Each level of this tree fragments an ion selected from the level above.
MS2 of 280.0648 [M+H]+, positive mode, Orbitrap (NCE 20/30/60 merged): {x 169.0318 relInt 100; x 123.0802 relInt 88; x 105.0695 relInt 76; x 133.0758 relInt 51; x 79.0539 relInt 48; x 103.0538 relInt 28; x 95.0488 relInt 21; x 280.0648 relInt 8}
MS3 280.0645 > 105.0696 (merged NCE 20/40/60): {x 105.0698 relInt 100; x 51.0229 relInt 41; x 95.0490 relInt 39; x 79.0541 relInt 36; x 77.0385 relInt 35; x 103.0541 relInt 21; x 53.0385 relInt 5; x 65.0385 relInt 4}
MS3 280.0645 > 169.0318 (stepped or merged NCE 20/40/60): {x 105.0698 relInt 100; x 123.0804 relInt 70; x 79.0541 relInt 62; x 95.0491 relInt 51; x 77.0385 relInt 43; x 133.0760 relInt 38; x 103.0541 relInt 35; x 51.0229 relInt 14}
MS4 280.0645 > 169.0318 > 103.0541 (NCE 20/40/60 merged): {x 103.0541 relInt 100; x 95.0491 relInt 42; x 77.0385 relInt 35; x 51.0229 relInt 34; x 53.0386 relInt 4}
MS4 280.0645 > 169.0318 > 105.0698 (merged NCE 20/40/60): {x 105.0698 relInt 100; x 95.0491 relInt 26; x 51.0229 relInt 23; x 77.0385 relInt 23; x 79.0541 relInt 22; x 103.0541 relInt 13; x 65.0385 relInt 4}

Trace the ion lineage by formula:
C13H14NO4S+ -(C5H5NO4S)-> C8H9+
C13H14NO4S+ -(C5H5NO2)-> C8H9O2S+ -(H2O2S)-> C8H7+
C13H14NO4S+ -(C5H5NO2)-> C8H9O2S+ -(O2S)-> C8H9+
{"formula": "C13H13NO4S", "smiles": "Cc1ccc(S(=O)(=O)NC(=O)c2ccco2)cc1C"}
